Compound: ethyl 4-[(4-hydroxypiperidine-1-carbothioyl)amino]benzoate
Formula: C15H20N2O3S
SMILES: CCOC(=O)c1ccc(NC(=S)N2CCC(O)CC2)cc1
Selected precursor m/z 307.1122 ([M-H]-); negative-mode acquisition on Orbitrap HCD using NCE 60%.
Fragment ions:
│ mz │ rel. int. │ ion │
│ 41.0028 │ 9 │ C2HO- │
│ 57.9751 │ 100 │ CNS- │
│ 98.0605 │ 9 │ C5H8NO- │
│ 134.0063 │ 15 │ C7H4NS- │
│ 135.0319 │ 13 │ C7H5NO2- │
│ 164.0708 │ 25 │ C9H10NO2- │
│ 177.9959 │ 13 │ C8H4NO2S- │
│ 234.0825 │ 9 │ C12H14N2OS- │
